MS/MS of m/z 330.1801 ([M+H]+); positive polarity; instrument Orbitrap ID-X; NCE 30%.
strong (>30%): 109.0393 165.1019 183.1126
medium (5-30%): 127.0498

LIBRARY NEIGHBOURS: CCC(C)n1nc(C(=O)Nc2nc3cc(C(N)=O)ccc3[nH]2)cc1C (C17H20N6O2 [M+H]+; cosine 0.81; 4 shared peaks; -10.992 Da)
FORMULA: C18H23N3O3
SMILES: N1(C(=O)c2cc(C)n(C(C)CC)n2)CCOc2ccc(OC)cc21
